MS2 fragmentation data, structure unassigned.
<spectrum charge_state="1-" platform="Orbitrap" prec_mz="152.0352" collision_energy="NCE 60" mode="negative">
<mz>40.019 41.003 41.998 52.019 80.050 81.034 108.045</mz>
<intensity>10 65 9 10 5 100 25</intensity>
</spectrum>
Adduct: [M-H]-
Precursor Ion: C7H6NO3-
Formula: C7H7NO3
Rdbe: 5
Groups: carboxylic acid
Smiles: O=C(O)c1ocnc1C1CC1
